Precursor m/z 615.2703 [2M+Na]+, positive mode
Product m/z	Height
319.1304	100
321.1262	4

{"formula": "C14H21ClN4O", "instrument": "Bruker timsTOF Pro 2", "collision_energy": "stepped 20/40/60 eV", "ccs": "246.7"}
